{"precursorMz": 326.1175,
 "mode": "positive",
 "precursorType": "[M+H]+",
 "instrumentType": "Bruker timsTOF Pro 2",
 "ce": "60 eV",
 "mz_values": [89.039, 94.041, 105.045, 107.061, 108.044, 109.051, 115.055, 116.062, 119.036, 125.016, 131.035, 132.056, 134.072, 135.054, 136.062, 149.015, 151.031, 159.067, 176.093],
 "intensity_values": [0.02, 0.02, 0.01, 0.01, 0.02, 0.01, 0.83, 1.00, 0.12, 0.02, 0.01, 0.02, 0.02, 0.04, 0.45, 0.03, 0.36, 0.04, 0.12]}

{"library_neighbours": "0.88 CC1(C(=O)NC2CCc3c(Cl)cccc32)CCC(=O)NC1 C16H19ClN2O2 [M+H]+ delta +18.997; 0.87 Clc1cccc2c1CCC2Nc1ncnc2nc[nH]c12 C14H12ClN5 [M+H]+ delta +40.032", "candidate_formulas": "C17H16ClN5 (+2.5 ppm), C16H17F2NO4 (-7.2 ppm), C14H20ClN5S (-7.9 ppm); 55 CHNOPSFCl formulas within 10 ppm", "formula": "C17H16ClN5", "precursor_ion": "C17H17ClN5+", "diagnostic_ions": "136.062 = protonated adenine", "rdbe": "12", "smiles": "C1CC1n1cnc2c(NC3CCc4cc(Cl)ccc43)ncnc21"}
